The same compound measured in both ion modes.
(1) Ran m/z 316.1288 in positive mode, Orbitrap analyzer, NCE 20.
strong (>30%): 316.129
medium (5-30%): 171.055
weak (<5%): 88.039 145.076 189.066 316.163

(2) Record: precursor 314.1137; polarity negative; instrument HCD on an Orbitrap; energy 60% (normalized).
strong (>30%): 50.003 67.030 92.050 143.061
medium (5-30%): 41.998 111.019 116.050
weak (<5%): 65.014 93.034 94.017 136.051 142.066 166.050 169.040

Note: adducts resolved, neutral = 315.1215 from 316.1288 as [M+H]+; 315.1210 from 314.1137 as [M-H]-.
1. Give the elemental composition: C16H17N3O4
2. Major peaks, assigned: from the [M-H]- precursor, 143.061 C9H7N2-, 93.034 C6H5O-, 67.030 C3H3N2-, 50.003 C3N-, 41.998 CNO-
3. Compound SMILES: O=C(O)CC1CN(C(=O)c2cncn2-c2ccccc2)CCO1
